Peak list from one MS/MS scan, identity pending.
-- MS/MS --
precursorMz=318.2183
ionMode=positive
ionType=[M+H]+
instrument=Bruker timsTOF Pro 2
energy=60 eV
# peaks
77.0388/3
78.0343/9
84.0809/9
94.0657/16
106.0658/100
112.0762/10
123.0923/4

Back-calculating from [M+H]+, 318.2183 - 1.0073 yields a neutral mass of 317.2110 Da.
Tolerance 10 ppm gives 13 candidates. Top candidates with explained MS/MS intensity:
C11H27N9S 0.0 ppm, 100%
C18H27N3O2 +2.2 ppm, 100%
C11H24FN9O +7.1 ppm, 100%
C13H25F2N7 -9.2 ppm, 100%
C16H26F3N3 +9.9 ppm, 93%
C11H27N9S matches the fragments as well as C18H27N3O2; still, the formula is C18H27N3O2 (+2.2 ppm, RDBE 7).
Annotated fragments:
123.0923 C7H11N2+, loss of C11H17NO2
112.0762 C6H10NO+, loss of C12H18N2O
106.0658 C7H8N+, loss of C11H20N2O2
94.0657 C6H8N+, loss of C12H20N2O2
84.0809 C5H10N+, loss of C13H18N2O2; tetrahydropyridinium (piperidine type)
78.0343 C5H4N+, loss of C13H24N2O2
For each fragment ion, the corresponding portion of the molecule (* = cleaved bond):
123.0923 *NCCc1ccccn1
106.0658 *CCc1ccccn1
94.0657 *Cc1ccccn1
84.0809 *C1CCN(*)CC1
Matched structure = 1-(2,2-dimethylpropanoyl)-N-[2-(pyridin-2-yl)ethyl]piperidine-4-carboxamide, C18H27N3O2, CC(C)(C)C(=O)N1CCC(C(=O)NCCc2ccccn2)CC1
